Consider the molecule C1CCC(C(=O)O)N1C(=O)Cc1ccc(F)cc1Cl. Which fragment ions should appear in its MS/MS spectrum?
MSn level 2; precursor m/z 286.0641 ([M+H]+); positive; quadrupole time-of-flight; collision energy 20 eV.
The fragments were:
70.067 (27)[C4H8N+] 116.072 (100)[C5H10NO2+] 143.007 (81)[C7H5ClF+] 240.059 (75)[C12H12ClFNO+] 286.066 (51)[C13H14ClFNO3+]
CCS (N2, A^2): 158.2
